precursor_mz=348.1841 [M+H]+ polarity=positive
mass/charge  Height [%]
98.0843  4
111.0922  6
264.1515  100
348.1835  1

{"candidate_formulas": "C17H22FN5O2 (+3.1 ppm), C17H30FNOS2 (+4.4 ppm), C12H28F2N3O4P (-5.0 ppm); 38 CHNOPSFCl formulas within 10 ppm", "formula": "C17H22FN5O2", "fragments": "264.1515 C14H19FN3O+, 111.0922 C6H11N2+, 98.0843 C5H10N2+", "groups": "amide, tertiary amine, benzene ring, piperazine, aryl fluoride", "smiles": "Cc1noc(C2CN(CC(=O)NCc3ccccc3F)CCN2C)n1", "instrument": "Bruker timsTOF Pro 2", "collision_energy": "20 eV", "ccs": "183.3"}
